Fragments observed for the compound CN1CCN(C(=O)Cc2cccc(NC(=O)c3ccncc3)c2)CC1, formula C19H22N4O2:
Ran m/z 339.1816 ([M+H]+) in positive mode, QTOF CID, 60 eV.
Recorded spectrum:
78.0347 36 C5H4N+
99.0922 25 C5H11N2+
101.1080 100 C5H13N2+
106.0293 69 C6H4NO+
132.0450 14 C8H6NO+
156.0809 22 C11H10N+
167.0733 24 C12H9N+
182.0608 22 C12H8NO+
183.0684 83
210.0793 20 C13H10N2O+
211.0871 35 C13H11N2O+
Collision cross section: 180.5
